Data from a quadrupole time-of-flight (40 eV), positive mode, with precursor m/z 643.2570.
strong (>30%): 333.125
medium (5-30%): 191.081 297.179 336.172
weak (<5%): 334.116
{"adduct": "[2M+Na]+", "formula": "C15H22N2O3S", "smiles": "C(=O)(NCCN1CCS(=O)(=O)CC1)C(C)c1ccccc1"}
